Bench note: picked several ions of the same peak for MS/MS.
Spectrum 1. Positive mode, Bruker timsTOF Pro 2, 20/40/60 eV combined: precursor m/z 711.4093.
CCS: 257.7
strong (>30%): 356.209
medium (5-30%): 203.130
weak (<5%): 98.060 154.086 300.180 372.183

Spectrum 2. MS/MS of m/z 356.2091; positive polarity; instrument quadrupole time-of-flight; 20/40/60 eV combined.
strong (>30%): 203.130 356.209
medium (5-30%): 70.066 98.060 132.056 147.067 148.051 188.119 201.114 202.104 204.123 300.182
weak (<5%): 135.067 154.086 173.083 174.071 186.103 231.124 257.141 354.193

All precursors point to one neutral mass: 355.2010 from 711.4093 as [2M+H]+, 355.2018 from 356.2091 as [M+H]+.
Question: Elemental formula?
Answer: C19H25N5O2
Question: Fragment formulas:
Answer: from the [2M+H]+ precursor, 356.209 C19H26N5O2+; 203.130 C11H15N4+; 98.060 C5H8NO+
Question: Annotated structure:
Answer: CCC(=O)N1CCC(c2nc(-c3ccc(N4CCCCC4)nc3)no2)C1
